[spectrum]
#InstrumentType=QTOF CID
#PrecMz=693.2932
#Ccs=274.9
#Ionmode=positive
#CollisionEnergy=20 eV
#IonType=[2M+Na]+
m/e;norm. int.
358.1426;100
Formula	C21H21NO3
Rdbe	12
